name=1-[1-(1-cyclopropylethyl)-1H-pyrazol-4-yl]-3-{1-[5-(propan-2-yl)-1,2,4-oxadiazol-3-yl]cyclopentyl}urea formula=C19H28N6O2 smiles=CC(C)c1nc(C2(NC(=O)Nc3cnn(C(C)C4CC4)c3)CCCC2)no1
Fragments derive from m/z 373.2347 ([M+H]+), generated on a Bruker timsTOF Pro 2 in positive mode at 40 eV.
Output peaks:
67.054:103 69.070:102 84.056:368 84.081:672 109.076:564 110.035:142 152.118:205 179.118:999
Collision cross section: 201.5
